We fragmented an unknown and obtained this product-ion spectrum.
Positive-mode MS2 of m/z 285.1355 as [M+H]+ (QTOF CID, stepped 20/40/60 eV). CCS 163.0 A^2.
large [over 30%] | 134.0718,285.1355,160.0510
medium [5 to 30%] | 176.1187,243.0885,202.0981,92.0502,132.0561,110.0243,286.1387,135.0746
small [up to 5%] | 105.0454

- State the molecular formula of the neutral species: C15H16N4O2
- Putative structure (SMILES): CC(C)n1c(NC(=O)Cc2ccon2)nc2ccccc21
- Proposed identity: 2-(1,2-oxazol-3-yl)-N-[1-(propan-2-yl)-1H-1,3-benzodiazol-2-yl]acetamide
